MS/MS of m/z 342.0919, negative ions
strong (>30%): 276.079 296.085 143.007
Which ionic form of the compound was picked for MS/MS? [M+HCOO]-. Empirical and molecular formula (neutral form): C15H17ClFNO2. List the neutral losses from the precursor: CH2O2 (formic acid from the adduct) to 296.085. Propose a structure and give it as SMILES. C(=O)(Cc1cccc(Cl)c1F)NC1CC12CCOCC2. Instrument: Bruker timsTOF Pro 2. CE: 20 eV. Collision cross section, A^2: 188.4.
